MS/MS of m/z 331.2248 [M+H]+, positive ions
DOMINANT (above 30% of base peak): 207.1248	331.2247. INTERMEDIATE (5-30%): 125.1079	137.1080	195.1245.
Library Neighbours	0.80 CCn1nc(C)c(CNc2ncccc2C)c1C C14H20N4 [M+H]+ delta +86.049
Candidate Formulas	C14H27FN6O2 (-1.3 ppm), C17H26N6O (+2.2 ppm), C16H31ClN4O (-3.4 ppm), C16H30N2O5 (+6.2 ppm); 17 CHNOPSFCl formulas within 10 ppm
Formula	C17H26N6O
Precursor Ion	C17H27N6O+
Fragments	207.1248 C10H15N4O+; 195.1245 C9H15N4O+; 137.1080 C8H13N2+; 125.1079 C7H13N2+
Smiles	c1(C)nn(CC)c(C)c1CNc1cc(N2CCCC2CO)ncn1
Name	[1-(6-{[(1-ethyl-3,5-dimethyl-1H-pyrazol-4-yl)methyl]amino}pyrimidin-4-yl)pyrrolidin-2-yl]methanol
Instrument	Bruker timsTOF Pro 2
Collision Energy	20 eV
Ccs	185.6
